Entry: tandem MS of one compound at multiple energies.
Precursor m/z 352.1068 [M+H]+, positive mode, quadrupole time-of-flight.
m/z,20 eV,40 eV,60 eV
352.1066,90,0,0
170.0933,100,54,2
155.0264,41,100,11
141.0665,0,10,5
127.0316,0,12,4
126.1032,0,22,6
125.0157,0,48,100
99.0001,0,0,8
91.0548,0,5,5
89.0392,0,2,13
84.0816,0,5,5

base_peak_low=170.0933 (C7H12N3O2+); base_peak_high=125.0157 (C7H6Cl+)
1. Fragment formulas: 170.0933 C7H12N3O2+, 155.0264 C8H8ClO+, 141.0665 C6H9N2O2+, 127.0316 C7H8Cl+, 126.1032 C6H12N3+, 125.0157 C7H6Cl+, 89.0392 C7H5+
2. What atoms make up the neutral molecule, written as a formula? C16H18ClN3O4
3. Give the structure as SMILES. C(=O)(Cc1cc(Cl)ccc1OC)N1CCCC(c2n[nH]c(=O)o2)C1
